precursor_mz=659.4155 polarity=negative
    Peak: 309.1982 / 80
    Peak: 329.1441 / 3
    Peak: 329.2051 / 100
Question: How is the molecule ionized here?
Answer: [2M-H]-
Question: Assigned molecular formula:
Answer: C17H28F2N2O2
Question: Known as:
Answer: 1-[(4,4-difluorocyclohexyl)methyl]-3-{6-oxaspiro[4.5]decan-9-yl}urea
Question: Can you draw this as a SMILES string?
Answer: O=C(NCC1CCC(F)(F)CC1)NC1CCOC2(CCCC2)C1
Question: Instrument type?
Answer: Bruker timsTOF Pro 2
Question: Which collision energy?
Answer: 40 eV
Question: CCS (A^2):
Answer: 262.4
